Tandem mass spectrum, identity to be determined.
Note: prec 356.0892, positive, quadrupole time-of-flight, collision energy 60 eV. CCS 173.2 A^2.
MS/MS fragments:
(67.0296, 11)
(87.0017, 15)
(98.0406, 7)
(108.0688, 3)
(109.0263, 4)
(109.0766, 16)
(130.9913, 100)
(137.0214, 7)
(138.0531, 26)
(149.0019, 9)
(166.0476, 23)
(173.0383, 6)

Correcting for [M+H]+, the parent compound comes out at 356.0892 - 1.0073 = 355.0819 Da.
111 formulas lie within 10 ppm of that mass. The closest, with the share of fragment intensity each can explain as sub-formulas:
C11H14F4N5O2P -0.6 ppm, 100%
C10H19ClFN7S2 +0.9 ppm, 100%
C12H16F3N3O4S +1.6 ppm, 100%
Fragments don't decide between C12H16F3N3O4S and C11H14F4N5O2P here. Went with C12H16F3N3O4S (+1.6 ppm, RDBE 5).
Key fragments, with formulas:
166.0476 C6H7F3NO+, loss of C6H10N2O3S
138.0531 C5H7F3N+, loss of C7H10N2O4S
130.9913 C3H3N2O2S+, loss of C9H14F3NO2
87.0017 C2H3N2S+, loss of C10H14F3NO4
67.0296 C3H3N2+, loss of C9H14F3NO4S
Substructure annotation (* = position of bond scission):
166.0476 *C(=O)C1CN(*)CC1C(F)(F)F
138.0531 *C1CN(*)CC1C(F)(F)F
130.9913 *n1cnc(S(*)(=O)=O)c1
67.0296 *c1cn(*)cn1
What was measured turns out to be CC(C)n1cnc(S(=O)(=O)N2CC(C(=O)O)C(C(F)(F)F)C2)c1, i.e. C12H16F3N3O4S.
